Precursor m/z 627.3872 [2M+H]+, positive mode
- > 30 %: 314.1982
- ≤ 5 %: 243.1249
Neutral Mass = 313.1903
Formula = C17H23N5O
Fragments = 314.1982 C17H24N5O+
Smiles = Cn1ncc2c(N3CCC(C(=O)N4CCCC4)CC3)ccnc21
Instrument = Bruker timsTOF Pro 2
Collision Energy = stepped 20/40/60 eV
